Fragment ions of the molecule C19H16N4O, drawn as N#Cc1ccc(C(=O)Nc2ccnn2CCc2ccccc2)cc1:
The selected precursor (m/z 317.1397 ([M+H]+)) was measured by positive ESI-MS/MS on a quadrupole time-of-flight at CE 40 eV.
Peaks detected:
peak_list <- data.frame(productMz = c(77.039, 79.054, 103.055, 105.070, 195.067),
  rel = c(12, 15, 13, 100, 3))
CCS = 179.8
